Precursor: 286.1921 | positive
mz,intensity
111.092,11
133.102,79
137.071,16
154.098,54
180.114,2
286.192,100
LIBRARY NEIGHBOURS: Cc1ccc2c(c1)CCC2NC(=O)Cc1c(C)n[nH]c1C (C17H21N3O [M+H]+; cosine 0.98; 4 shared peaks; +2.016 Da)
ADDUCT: [M+H]+
FORMULA: C17H23N3O
SMILES: Cc1ccc(C)cc1C(C)NC(=O)c1c(C)nn(C)c1C
INSTRUMENT: Bruker timsTOF Pro 2
COLLISION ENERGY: 20 eV
CCS: 178.2
